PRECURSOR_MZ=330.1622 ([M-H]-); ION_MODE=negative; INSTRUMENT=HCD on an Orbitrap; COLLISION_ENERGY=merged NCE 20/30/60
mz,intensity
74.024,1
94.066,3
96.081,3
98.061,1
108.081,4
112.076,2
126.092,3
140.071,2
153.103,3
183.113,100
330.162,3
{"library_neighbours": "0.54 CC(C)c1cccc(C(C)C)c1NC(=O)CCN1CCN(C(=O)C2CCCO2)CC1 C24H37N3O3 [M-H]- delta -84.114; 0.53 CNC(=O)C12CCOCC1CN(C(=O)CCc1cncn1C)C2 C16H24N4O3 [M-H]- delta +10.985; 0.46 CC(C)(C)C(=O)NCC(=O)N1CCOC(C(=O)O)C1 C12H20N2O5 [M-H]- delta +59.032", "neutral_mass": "331.1707", "formula": "C15H23F2N3O3", "fragments": "183.113 C9H15N2O2-; 153.103 C8H13N2O-; 108.081 C7H10N-", "smiles": "CNC(=O)C12CCOCC1CN(C(=O)NC1CCC(F)(F)C1)C2"}
